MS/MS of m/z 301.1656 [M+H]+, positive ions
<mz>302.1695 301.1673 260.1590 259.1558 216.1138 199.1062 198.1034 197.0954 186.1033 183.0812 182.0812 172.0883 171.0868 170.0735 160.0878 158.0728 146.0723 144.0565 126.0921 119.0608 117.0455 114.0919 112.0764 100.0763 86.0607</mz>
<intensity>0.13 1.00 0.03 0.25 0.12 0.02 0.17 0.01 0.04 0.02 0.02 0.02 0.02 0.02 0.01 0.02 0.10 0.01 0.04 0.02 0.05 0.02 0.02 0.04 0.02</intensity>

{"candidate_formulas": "C16H20N4O2 (-1.0 ppm), C8H22ClFN8O (-2.0 ppm), C9H20N10S (-3.3 ppm), C9H17FN10O (+4.1 ppm), C12H16N10 (+7.9 ppm); 26 CHNOPSFCl formulas within 10 ppm", "formula": "C16H20N4O2", "neutral_losses": "C2H2O (ketene) to 259.1558", "diagnostic_ions": "100.0763 = methylene-morpholinium", "smiles": "CC(=O)N1CCOC2CCN(c3nccc(C)c3C#N)CC21", "instrument": "Bruker timsTOF Pro 2", "collision_energy": "stepped 20/40/60 eV", "ccs": "165.4"}
